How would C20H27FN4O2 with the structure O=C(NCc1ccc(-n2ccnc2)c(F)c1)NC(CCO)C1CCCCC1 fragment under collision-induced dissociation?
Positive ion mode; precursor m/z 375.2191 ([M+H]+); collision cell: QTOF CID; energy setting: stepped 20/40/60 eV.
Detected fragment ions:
148.056 44
175.067 22 C10H8FN2+
176.075 196 C10H9FN2+
192.094 48 C10H11FN3+
218.074 999 C11H9FN3O+
375.221 502 C20H28FN4O2+
